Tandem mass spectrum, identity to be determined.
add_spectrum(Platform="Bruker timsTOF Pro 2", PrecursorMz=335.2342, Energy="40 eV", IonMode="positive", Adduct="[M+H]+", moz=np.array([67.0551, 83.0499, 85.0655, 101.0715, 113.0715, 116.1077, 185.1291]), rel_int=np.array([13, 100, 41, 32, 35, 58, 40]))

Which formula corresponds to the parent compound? C19H30N2O3
Substructure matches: urea; benzene ring
Output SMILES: CN(C(=O)NCCOc1cccc(C(C)(C)C)c1)C1CCOCC1
